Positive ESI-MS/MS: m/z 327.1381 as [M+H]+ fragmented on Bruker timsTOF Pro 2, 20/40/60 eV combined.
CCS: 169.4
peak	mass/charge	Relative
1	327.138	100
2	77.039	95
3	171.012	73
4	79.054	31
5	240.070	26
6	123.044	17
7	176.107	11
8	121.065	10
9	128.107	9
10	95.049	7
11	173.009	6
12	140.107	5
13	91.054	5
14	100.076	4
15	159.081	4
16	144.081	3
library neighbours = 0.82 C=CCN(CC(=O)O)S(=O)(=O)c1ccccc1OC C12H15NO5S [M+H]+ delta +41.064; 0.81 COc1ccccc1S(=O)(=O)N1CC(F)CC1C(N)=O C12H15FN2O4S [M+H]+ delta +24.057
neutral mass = 326.1300
formula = C15H22N2O4S
fragments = 240.070 C11H14NO3S+; 171.012 C7H7O3S+; 121.065 C8H9O+; 79.054 C6H7+; 77.039 C6H5+
diagnostic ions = 100.076 = methylene-morpholinium, 77.039 = phenyl
smiles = C1N(S(=O)(=O)c2ccccc2OC)CC1(C)N1CCOCC1
